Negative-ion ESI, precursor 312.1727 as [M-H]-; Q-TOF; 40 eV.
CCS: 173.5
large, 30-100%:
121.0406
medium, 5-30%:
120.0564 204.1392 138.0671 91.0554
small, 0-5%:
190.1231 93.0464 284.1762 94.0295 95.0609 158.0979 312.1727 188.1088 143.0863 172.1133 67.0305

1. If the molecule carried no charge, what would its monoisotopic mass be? 313.1790
2. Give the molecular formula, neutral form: C18H23N3O2
3. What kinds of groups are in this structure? amide, alcohol, benzene ring, pyrrolidine, imidazole
4. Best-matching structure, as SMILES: O=C(CCc1c[nH]cn1)N1CCCC1(CO)Cc1ccccc1
